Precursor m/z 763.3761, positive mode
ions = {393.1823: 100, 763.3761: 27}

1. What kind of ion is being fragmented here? [2M+Na]+
2. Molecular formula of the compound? C18H30N2O4S
3. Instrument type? Bruker timsTOF Pro 2
4. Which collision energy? 20 eV
5. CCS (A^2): 266.6
